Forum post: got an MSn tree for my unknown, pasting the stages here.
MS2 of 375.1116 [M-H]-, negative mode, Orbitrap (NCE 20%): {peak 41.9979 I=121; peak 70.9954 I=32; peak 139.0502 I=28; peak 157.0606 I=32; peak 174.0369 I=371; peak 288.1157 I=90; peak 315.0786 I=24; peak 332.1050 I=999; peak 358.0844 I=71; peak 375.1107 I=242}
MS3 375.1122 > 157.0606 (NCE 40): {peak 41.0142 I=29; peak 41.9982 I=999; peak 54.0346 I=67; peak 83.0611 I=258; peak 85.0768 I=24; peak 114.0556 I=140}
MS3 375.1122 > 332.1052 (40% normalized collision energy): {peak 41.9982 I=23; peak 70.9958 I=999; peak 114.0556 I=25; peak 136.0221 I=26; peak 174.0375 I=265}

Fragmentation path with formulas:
C17H19N4O4S- -(C11H10N2OS)-> C6H9N2O3-
C17H19N4O4S- -(CHNO)-> C16H18N3O3S-
Formula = C17H20N4O4S
Smiles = Cc1nc(-c2ccccc2)sc1C(=O)NC(CCCNC(N)=O)C(=O)O
Name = EiM08-03954
